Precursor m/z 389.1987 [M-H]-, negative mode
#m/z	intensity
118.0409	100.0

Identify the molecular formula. C23H26N4O2
Which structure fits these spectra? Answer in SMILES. c1ccc(C)cc1C(=O)N1CCC(C2OCCC2Nc2ccc(C#N)cn2)CC1
Record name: rac-6-{[(2R,3S)-2-[1-(3-methylbenzoyl)piperidin-4-yl]oxolan-3-yl]amino}pyridine-3-carbonitrile
Which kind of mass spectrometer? Bruker timsTOF Pro 2
Energy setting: 60 eV
CCS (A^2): 226.2
